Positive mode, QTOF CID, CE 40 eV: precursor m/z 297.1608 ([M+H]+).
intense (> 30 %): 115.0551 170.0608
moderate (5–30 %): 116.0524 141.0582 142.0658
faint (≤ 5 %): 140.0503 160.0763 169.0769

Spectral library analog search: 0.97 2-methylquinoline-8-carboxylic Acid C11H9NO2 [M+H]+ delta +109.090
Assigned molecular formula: C18H20N2O2
Deduced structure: N#CC1(c2ccc(C(=O)N3CC(C4CCOC4)C3)cc2)CC1
